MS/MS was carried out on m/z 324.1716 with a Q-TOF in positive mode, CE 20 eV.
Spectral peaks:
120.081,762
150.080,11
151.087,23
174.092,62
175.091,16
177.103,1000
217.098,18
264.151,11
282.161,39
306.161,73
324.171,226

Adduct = [M+H]+
Formula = C19H21N3O2
Groups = amide; lactam; aniline nitrogen; benzene ring
Smiles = CC(=O)Nc1cccc(NC2CCN(c3ccc(C)cc3)C2=O)c1
